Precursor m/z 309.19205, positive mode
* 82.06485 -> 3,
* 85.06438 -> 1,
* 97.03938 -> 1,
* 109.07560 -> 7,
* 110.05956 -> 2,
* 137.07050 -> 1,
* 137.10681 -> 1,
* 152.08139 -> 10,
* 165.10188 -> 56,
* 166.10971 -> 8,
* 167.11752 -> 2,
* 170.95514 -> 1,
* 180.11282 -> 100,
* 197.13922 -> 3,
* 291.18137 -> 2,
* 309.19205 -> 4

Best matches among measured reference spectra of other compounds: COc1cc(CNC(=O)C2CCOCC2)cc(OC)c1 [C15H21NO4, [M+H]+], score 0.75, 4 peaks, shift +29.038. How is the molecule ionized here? [M+H]+. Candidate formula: C15H24N4O3. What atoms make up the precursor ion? C15H25N4O3+. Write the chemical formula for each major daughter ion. 180.11282 C9H14N3O+; 166.10971 C9H14N2O+; 165.10188 C9H13N2O+; 152.08139 C7H10N3O+; 109.07560 C6H9N2+. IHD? 6. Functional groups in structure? urea; piperidine. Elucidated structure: CCNC(=O)N1CCCCC1c1nnc(C2CCOCC2)o1. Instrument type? Orbitrap ID-X. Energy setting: NCE 30%.
